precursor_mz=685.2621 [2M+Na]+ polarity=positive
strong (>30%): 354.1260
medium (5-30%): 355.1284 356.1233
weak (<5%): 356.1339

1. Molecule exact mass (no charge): 331.1354
2. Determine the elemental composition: C17H21N3O2S
3. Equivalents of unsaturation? 9
4. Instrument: Bruker timsTOF Pro 2
5. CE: 60 eV
6. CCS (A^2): 254.2
